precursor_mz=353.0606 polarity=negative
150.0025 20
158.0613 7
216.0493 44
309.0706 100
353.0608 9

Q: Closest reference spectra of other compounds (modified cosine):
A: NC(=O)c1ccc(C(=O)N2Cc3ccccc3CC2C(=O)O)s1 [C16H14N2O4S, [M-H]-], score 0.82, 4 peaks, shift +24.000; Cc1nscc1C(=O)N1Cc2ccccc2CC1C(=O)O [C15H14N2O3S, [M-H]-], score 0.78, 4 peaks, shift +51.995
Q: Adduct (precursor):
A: [M-H]-
Q: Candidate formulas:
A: C13H17F2O7P (-0.3 ppm), C18H14N2O4S (+1.3 ppm), C15H15FN2O5S (-2.0 ppm), C23H11FO3 (-3.8 ppm); 138 CHNOPSFCl formulas within 10 ppm
Q: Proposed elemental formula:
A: C18H14N2O4S
Q: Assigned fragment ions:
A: 309.0706 C17H13N2O2S-, 158.0613 C10H8NO-, 150.0025 C7H4NOS-
Q: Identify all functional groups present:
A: carboxylic acid, amide, benzene ring, furan, thiazole
Q: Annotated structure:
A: c1ccoc1-c1ncc(C(=O)N2Cc3ccccc3CC2C(=O)O)s1
Q: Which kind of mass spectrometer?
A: Bruker timsTOF Pro 2
Q: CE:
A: 20 eV
Q: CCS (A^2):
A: 186.8
